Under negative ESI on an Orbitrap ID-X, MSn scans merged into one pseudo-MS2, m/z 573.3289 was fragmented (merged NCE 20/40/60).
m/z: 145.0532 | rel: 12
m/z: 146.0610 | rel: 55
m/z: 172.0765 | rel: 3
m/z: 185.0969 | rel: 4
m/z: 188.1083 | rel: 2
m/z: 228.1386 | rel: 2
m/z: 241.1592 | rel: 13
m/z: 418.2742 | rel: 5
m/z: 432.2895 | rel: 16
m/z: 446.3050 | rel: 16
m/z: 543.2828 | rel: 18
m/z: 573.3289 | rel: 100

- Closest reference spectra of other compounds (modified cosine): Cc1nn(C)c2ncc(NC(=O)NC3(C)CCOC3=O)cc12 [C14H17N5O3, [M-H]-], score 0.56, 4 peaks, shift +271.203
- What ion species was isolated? [M-H]-
- Monoisotopic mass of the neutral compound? 574.3382
- Which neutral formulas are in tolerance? C33H48ClF5 (-0.5 ppm), C30H49ClF6O (-2.5 ppm), C33H45F3N2O3 (-3.6 ppm); 127 CHNOPSFCl formulas within 5 ppm
- Which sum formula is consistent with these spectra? C33H45F3N2O3
- Fragment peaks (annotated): 543.2828 C31H38F3N2O3-, 446.3050 C28H39F3N-, 432.2895 C27H37F3N-, 418.2742 C28H36NO2-, 241.1592 C17H21O-, 185.0969 C13H13O-, 146.0610 C9H8NO-, 145.0532 C9H7NO-
- Report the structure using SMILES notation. CC1(C)CCC2(C(=O)NCC(F)(F)F)CCC3(C)C(C(=O)CC4C5(C)C=C(C#N)C(=O)C(C)(C)C5CCC43C)C2C1
- Compound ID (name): CDDO-dhTFEA
